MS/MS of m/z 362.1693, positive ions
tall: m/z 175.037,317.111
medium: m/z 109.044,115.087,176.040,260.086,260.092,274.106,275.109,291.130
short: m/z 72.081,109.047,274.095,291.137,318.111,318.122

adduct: [M+NH4]+
candidate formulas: C18H23ClF2O2 (0.0 ppm), C12H25ClN2O7 (+1.3 ppm), C16H19F3N2O3 (+2.0 ppm), C20H22FO2P (+3.9 ppm); 72 CHNOPSFCl formulas within 10 ppm
formula: C16H19F3N2O3
fragments: 317.111 C14H16F3N2O3+, 274.106 C13H15F3NO2+, 175.037 C8H6F3O+, 115.087 C5H11N2O+, 72.081 C4H10N+
smiles: CC1CCC(C(N)=O)CN1C(=O)Cc1ccc(OC(F)(F)F)cc1
name: 6-methyl-1-{2-[4-(trifluoromethoxy)phenyl]acetyl}piperidine-3-carboxamide
instrument: Bruker timsTOF Pro 2
collision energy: 20/40/60 eV combined
ccs: 184.8
